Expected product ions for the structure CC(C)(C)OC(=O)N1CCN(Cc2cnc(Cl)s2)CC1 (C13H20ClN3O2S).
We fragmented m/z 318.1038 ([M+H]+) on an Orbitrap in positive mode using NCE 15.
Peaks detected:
big peaks [30-100%]: m/z 218.051	262.041
mid-size peaks [5-30%]: m/z 57.070	131.967
small peaks [0-5%]: m/z 182.075
